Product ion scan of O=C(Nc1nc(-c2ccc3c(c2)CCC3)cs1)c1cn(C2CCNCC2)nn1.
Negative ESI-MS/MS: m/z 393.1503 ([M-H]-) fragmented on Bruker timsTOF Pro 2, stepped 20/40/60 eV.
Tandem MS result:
# DOMINANT (above 30% of base peak)
214.0576 [C12H10N2S-]	215.0650 [C12H11N2S-]
# INTERMEDIATE (5-30%)
173.0429	200.0534 [C12H10NS-]	213.0489 [C12H9N2S-]	239.0647	337.1507	393.1520 [C20H21N6OS-]
# MINOR (below 5%)
365.1446 [C20H21N4OS-]
Ion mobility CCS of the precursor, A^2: 215.9
